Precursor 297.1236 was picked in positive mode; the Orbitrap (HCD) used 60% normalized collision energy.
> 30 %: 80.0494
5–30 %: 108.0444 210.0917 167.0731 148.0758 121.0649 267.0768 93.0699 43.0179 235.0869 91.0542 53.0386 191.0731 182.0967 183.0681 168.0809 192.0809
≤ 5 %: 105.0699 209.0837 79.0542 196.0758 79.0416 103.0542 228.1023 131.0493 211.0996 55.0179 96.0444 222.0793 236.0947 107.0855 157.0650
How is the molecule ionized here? [M+H]+. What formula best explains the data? C17H16N2O3. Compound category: Benzenoids > Phenols > 1-hydroxy-4-unsubstituted benzenoids. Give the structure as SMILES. c1c(-c2c(C)noc2C)cc(O)cc1C(O)c1cccnc1. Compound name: OXFBD04.
